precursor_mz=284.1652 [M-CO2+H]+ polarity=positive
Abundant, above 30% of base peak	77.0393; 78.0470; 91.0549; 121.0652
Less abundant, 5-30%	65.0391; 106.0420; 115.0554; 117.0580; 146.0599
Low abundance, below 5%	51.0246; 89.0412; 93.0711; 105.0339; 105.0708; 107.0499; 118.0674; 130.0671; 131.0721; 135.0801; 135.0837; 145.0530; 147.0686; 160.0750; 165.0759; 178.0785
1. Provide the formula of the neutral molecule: C19H21NO4
2. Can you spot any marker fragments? 91.0549 = benzyl/tropylium, 77.0393 = phenyl
3. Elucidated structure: COc1cccc(C(C(=O)O)N2CCc3c(cccc3OC)C2)c1
4. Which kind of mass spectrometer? Bruker timsTOF Pro 2
5. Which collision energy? 60 eV
6. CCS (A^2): 170.5
